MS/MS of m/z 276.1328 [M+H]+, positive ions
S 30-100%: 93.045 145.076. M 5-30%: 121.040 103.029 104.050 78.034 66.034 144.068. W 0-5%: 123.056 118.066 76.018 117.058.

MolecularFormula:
C12H16F3N3O
Compound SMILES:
CC(C)Nc1ncccc1C(=O)N(C)CC(F)(F)F
Compound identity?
N-methyl-2-[(propan-2-yl)amino]-N-(2,2,2-trifluoroethyl)pyridine-3-carboxamide
Instrument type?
Bruker timsTOF Pro 2
Energy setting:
60 eV
CCS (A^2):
156.9
